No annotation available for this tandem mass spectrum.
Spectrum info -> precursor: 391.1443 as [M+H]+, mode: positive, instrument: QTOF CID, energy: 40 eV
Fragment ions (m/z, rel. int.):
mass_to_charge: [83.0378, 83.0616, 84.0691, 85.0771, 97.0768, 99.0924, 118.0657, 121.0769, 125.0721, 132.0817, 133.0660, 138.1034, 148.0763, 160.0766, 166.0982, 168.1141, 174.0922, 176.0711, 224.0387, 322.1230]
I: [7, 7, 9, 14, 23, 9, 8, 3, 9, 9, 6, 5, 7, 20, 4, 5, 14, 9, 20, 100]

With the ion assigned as [M+H]+, the free molecule has mass 391.1443 - 1.0073 = 390.1370.
formula_candidates=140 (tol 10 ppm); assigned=C18H22N4O4S; error=+2.2 ppm; rdbe=10
Breaking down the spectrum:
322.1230 C15H20N3O3S+, loss of C3H3NO
224.0387 C10H10NO3S+, loss of C8H13N3O
160.0766 C10H10NO+, loss of C8H13N3O3S
97.0768 C5H9N2+, loss of C13H14N2O4S
85.0771 C4H9N2+, loss of C14H14N2O4S
Fragment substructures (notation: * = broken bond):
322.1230 *CN1CCN(S(=O)(=O)c2ccc3c(c2)CCCC(=O)N3)CC1
224.0387 *S(=O)(=O)c1ccc2c(c1)CCCC(=O)N2
160.0766 *c1ccc2c(c1)CCCC(=O)N2
97.0768 *CN1CCN(*)CC1
So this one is 7-({4-[(1,2-oxazol-3-yl)methyl]piperazin-1-yl}sulfonyl)-2,3,4,5-tetrahydro-1H-1-benzazepin-2-one, C18H22N4O4S, with SMILES O=C1CCCc2cc(S(=O)(=O)N3CCN(Cc4ccon4)CC3)ccc2N1.
